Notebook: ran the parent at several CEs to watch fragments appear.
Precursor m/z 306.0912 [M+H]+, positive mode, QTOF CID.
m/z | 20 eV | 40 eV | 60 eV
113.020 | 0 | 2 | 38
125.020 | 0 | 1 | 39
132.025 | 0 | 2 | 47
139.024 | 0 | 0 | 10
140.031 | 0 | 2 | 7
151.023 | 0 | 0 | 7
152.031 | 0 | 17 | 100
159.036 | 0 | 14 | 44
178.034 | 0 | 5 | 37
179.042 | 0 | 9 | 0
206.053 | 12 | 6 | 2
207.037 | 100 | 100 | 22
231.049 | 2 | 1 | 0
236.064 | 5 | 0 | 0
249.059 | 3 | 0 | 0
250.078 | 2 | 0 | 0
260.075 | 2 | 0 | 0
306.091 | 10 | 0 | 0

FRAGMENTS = 207.037 C10H5F2N2O+; 206.053 C10H6F2N3+; 178.034 C9H4F2N2+; 159.036 C9H4FN2+; 113.020 C6H3F2+
FORMULA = C12H9F2N7O
SMILES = O=C(NCc1nnn[nH]1)c1ccn(-c2ccc(F)cc2F)n1
